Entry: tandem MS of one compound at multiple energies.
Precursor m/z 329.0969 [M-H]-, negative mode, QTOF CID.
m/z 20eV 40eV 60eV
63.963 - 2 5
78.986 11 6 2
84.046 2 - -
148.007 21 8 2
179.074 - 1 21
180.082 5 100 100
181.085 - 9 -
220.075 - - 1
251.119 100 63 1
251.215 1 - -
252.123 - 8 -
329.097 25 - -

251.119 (C16H15N2O-) dominates at low energy and 180.082 (C13H10N-) at high energy.
FRAGMENTS	251.119 C16H15N2O-; 180.082 C13H10N-; 148.007 C4H6NO3S-; 78.986 CH3O2S-
FORMULA	C17H18N2O3S
SMILES	CN(CC(=O)Nc1ccc2c(c1)Cc1ccccc1-2)S(C)(=O)=O
